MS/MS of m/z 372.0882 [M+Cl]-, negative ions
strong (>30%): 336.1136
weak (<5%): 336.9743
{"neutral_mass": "337.1193", "formula": "C16H20ClN3O3", "precursor_ion": "C16H20Cl2N3O3-", "smiles": "c1(Cl)cc(NC(=O)C2CCC(=O)N(C(C)C)C2)ccc1C(N)=O", "instrument": "Bruker timsTOF Pro 2", "collision_energy": "20 eV", "ccs": "191.1"}
